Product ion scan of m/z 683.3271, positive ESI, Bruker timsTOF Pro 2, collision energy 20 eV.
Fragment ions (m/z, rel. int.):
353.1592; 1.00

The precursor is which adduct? [2M+Na]+. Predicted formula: C17H22N4O3. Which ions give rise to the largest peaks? 353.1592 C17H22N4NaO3+.
